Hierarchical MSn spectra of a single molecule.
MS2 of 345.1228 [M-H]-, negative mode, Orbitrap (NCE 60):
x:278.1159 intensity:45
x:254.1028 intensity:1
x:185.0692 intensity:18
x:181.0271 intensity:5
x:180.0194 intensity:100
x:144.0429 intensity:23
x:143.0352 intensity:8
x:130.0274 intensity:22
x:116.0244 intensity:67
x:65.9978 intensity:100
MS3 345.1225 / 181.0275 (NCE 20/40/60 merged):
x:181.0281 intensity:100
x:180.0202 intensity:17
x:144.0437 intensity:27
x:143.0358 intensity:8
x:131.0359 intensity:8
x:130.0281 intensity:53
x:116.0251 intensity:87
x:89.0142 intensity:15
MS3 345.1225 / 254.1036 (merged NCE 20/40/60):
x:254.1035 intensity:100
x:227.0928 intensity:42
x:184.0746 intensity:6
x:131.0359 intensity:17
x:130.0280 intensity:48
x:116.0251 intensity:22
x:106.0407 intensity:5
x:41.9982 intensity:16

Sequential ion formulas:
C16H18ClN6O-, minus C3H6ClN gives C13H12N5O-
FORMULA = C16H19ClN6O
SMILES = Clc1nc(N(C)C2CN(C(=O)CC#N)CCC2C)c2cc[nH]c2n1
